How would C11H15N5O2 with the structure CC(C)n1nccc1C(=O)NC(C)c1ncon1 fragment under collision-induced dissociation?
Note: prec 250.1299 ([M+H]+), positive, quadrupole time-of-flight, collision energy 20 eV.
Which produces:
94.040 = 39 C4H4N3+; 95.025 = 678 C4H3N2O+; 97.040 = 78 C4H5N2O+; 138.067 = 999 C6H8N3O+; 163.063 = 35; 190.073 = 152 C8H8N5O+; 208.084 = 480 C8H10N5O2+; 250.131 = 21 C11H16N5O2+
CCS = 158.9
